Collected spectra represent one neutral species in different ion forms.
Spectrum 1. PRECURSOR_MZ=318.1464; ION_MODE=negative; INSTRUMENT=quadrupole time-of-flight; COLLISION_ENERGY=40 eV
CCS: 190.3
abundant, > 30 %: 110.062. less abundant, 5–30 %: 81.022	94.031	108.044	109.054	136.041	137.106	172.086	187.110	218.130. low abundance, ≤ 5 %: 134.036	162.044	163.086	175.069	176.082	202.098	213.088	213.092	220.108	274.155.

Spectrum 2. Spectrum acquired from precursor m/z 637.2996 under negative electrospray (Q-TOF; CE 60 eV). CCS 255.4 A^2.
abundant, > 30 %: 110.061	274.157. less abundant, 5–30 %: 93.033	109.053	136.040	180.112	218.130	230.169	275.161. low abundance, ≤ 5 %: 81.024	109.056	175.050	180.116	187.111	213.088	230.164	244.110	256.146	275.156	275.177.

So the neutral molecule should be 319.1537 from 318.1464 as [M-H]-, 319.1534 from 637.2996 as [2M-H]-.
formula	C16H21N3O4
fragments	from the [2M-H]- precursor, 274.157 C15H20N3O2-, 218.130 C12H16N3O-, 136.040 C7H6NO2-, 110.061 C6H8NO-, 93.033 C6H5O-
smiles	CCCn1nc(C)c(C(=O)NCc2cc(C(=O)O)c(C)o2)c1C
